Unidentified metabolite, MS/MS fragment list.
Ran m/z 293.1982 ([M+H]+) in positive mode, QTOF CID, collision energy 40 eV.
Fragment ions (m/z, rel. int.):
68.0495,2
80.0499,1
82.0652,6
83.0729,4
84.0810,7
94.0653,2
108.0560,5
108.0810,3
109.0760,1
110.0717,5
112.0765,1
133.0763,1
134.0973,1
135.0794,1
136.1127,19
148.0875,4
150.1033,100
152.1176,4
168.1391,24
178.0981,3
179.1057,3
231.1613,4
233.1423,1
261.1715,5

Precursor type [M+H]+; M(neutral) = 293.1982 - 1.0073 = 292.1909 Da.
Note: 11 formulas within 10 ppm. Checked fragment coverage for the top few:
C13H29N2O3P -2.2 ppm, 83%
C14H29ClN2O2 -2.8 ppm, 65%
C15H24N4O2 +3.4 ppm, 100%
Formula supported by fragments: C15H24N4O2, +3.4 ppm, RDBE 6.
Annotated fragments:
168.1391 C10H18NO+, loss of C5H7N3O
150.1033 C8H12N3+, loss of C7H13NO2
136.1127 C9H14N+, loss of C6H11N3O2
84.0810 C5H10N+, loss of C10H15N3O2; tetrahydropyridinium (piperidine type)
82.0652 C5H8N+, loss of C10H17N3O2
Correct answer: COC1CCCN(C2CCCN(c3cnn(C)c3)C2=O)C1 with formula C15H24N4O2
